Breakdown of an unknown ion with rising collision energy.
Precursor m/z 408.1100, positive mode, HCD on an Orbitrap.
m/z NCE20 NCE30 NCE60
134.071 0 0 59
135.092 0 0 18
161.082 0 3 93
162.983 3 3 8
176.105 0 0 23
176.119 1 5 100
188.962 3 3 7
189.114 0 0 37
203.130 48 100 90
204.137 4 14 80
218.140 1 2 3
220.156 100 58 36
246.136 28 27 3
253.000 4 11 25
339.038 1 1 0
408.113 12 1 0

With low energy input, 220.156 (C11H18N5+) is the prominent product ion; with high energy input, 176.119 (C10H14N3+) is.
Adduct	[M+H]+
Formula	C17H19Cl2N7O
Smiles	Cc1nn(C)c2nc(NNC(=O)Nc3cc(Cl)nc(Cl)c3)cc(C(C)C)c12
